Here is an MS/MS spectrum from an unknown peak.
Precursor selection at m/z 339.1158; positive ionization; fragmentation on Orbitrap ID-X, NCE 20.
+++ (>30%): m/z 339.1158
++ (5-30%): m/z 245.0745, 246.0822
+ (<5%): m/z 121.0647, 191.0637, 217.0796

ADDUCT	[M+H]+
FORMULA	C19H18N2O2S
SMILES	s1cc(-c2ccc(NC(=O)C(C)Oc3ccccc3)cc2)nc1C
